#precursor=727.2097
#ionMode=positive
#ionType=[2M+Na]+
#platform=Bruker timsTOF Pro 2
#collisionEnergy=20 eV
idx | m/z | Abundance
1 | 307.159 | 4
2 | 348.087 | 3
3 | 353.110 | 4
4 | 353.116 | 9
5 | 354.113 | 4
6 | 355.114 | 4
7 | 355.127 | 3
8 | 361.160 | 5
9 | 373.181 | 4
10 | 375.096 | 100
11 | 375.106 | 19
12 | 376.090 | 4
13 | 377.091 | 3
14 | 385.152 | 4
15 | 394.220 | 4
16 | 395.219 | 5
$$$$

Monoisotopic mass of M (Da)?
352.1093
What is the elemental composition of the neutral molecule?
C16H20N2O5S
